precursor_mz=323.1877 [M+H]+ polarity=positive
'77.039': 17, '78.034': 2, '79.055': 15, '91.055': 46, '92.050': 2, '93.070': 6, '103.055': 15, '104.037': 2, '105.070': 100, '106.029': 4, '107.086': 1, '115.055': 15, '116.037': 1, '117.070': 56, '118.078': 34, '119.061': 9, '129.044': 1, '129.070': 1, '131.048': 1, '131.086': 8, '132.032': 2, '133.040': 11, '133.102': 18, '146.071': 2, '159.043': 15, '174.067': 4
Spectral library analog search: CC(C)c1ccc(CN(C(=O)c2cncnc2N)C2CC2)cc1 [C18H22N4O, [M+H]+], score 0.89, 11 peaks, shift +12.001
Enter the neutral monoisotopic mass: 322.1794
Provide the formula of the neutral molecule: C19H22N4O
Molecular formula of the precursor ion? C19H23N4O+
What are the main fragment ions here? 133.102 C10H13+; 118.078 C9H10+; 117.070 C9H9+; 105.070 C8H9+; 91.055 C7H7+
Total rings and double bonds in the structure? 11
What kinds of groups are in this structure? amide; benzene ring; pyrazole
Putative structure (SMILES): CC(C)c1ccc(CNC(=O)c2c[nH]cc2-c2cnn(C)c2)cc1
Instrument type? Bruker timsTOF Pro 2
CE: 60 eV
CCS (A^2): 185.0
